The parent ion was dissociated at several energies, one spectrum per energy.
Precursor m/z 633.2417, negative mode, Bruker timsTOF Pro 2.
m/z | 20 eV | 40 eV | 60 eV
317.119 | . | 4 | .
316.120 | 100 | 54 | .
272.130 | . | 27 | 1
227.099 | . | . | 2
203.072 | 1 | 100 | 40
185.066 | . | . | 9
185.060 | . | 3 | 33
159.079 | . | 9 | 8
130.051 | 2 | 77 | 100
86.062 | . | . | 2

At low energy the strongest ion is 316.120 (C17H18NO5-), but at high energy 130.051 (C5H8NO3-) outgrows it.
1. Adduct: [2M-H]-
2. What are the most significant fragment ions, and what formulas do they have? 316.120 C17H18NO5-; 272.130 C16H18NO3-; 185.060 C12H9O2-; 130.051 C5H8NO3-
3. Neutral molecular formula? C17H19NO5
4. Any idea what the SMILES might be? N1(C(=O)Cc2coc3cc(C)c(C)cc23)CCOCC1C(=O)O
